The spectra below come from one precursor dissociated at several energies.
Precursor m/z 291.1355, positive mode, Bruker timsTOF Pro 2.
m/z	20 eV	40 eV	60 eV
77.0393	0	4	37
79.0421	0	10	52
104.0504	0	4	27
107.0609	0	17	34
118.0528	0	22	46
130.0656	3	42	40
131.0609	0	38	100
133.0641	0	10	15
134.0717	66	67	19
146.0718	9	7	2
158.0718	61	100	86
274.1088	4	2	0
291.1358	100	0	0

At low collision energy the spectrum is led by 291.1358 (C16H15N6+); at high energy, 131.0609 (C8H7N2+) takes over.
adduct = [M+H]+
fragments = 158.0718 C9H8N3+; 134.0717 C7H8N3+; 133.0641 C7H7N3+; 131.0609 C8H7N2+; 118.0528 C7H6N2+; 79.0421 C5H5N+; 77.0393 C6H5+
formula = C16H14N6
smiles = c1cncc(-c2n[nH]cc2CNc2ccc3[nH]ncc3c2)c1
